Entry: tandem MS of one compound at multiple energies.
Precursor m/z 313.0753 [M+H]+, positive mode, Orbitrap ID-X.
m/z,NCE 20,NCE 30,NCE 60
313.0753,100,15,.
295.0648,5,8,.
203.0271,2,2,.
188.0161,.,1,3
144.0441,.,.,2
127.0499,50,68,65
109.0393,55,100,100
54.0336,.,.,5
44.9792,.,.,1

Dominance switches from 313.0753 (C15H13N4O2S+) to 109.0393 (C5H5N2O+) across the collision energy range.
Assign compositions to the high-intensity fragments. 109.0393 C5H5N2O+. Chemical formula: C15H12N4O2S. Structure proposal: Cn1ccc(C(=O)Nc2nc3c(s2)COc2ccccc2-3)n1.
